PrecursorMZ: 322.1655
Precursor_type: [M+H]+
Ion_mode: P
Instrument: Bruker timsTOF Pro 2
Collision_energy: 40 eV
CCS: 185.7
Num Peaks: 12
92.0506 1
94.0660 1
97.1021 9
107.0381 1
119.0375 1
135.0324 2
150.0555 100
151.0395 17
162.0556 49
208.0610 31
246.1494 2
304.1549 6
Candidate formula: C17H23NO5
Identify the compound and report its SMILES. COc1cc(NC(=O)COC2CCCC(C)C2)ccc1C(=O)O
